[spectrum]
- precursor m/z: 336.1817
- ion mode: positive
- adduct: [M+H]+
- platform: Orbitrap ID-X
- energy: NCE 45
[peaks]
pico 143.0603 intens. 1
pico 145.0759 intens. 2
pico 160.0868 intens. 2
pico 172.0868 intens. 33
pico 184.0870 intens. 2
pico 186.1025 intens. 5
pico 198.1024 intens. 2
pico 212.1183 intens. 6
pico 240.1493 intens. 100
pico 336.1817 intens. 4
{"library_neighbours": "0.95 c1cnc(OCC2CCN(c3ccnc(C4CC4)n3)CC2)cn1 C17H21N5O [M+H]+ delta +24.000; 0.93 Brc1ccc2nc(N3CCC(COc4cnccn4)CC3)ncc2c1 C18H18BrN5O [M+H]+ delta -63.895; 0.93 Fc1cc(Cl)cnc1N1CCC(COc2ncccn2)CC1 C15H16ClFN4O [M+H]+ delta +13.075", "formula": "C19H21N5O", "smiles": "c1cccc2c(C)nnc(N3CCC(COc4cnccn4)CC3)c12"}
